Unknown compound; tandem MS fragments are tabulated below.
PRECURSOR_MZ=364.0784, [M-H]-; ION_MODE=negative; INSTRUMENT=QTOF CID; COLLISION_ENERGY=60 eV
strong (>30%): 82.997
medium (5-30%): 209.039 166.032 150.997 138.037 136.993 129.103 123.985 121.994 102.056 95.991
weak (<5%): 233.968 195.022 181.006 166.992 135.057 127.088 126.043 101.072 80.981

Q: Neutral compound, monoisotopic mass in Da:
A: 365.0868
Q: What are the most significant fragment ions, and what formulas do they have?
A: 209.039 C9H9N2O2S-, 166.032 C8H8NOS-, 138.037 C7H8NS-, 136.993 C6H3NOS-, 129.103 C6H13N2O-, 123.985 C5H2NOS-, 95.991 C4H2NS-, 82.997 C4H3S-
Q: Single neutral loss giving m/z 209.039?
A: C7H9NOS
Q: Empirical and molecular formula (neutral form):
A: C16H19N3O3S2
Q: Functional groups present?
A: amide; thiophene
Q: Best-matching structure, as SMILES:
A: CCNC(=O)CN(CC)C(=O)c1ccsc1NC(=O)c1cccs1
Q: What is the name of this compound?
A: N-(3-{ethyl[(ethylcarbamoyl)methyl]carbamoyl}thiophen-2-yl)thiophene-2-carboxamide
